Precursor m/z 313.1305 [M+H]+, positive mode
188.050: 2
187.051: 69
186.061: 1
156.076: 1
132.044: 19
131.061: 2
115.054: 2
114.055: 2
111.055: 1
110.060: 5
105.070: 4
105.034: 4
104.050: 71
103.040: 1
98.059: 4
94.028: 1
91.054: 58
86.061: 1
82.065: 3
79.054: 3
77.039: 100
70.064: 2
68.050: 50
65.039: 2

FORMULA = C16H16N4O3
SMILES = Cc1noc(C)c1CNC(=O)c1nn(-c2ccccc2)cc1O
INSTRUMENT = Bruker timsTOF Pro 2
COLLISION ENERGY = 60 eV
CCS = 182.0
